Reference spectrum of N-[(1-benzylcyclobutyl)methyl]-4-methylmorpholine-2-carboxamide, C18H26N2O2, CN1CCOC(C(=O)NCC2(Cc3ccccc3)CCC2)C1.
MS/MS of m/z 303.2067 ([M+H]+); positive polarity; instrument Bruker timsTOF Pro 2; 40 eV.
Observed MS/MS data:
Small peaks, up to 5%: 81.0702 [C6H9+]
Mid-size peaks, 5 to 30%: 70.0655 [C4H8N+],72.0811 [C4H10N+],117.0708 [C9H9+]
Big peaks, over 30%: 91.0549 [C7H7+],100.0763 [C5H10NO+]
